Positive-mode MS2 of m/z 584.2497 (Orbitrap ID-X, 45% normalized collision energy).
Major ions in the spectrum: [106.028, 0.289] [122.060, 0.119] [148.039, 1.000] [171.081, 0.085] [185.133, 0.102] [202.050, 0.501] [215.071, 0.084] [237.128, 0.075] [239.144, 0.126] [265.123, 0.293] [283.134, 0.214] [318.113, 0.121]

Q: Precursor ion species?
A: [M+H]+
Q: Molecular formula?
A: C31H37NO10
Q: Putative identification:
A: Pyripyropene A
Q: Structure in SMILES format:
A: C1(C)(COC(C)=O)C(OC(C)=O)CCC2(C)C1CC(OC(C)=O)C1(C)Oc3cc(-c4cccnc4)oc(=O)c3C(O)C21
